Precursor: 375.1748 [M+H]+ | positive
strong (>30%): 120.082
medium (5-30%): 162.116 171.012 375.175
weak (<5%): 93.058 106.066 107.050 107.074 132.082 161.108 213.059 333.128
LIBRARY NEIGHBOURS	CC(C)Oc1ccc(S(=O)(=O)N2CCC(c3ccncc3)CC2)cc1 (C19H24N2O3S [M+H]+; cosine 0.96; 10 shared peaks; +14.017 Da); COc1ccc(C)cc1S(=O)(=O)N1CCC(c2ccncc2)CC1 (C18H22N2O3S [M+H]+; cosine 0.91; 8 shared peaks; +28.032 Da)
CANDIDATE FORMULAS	C20H26N2O3S (+3.0 ppm), C15H32FO5PS (-4.5 ppm), C14H31FN2O4S2 (-9.1 ppm); 90 CHNOPSFCl formulas within 10 ppm
FORMULA	C20H26N2O3S
FRAGMENTS	333.128 C17H21N2O3S+, 171.012 C7H7O3S+, 162.116 C10H14N2+, 161.108 C10H13N2+, 120.082 C8H10N+
SMILES	Cc1cc(S(=O)(=O)N2CCC(c3ccncc3)CC2)ccc1OC(C)C
INSTRUMENT	Bruker timsTOF Pro 2
COLLISION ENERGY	40 eV
CCS	198.7
